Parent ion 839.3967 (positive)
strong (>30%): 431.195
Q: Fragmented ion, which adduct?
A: [2M+Na]+
Q: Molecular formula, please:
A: C24H28N2O4
Q: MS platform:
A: Bruker timsTOF Pro 2
Q: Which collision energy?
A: 20/40/60 eV combined
Q: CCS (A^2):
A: 286.8
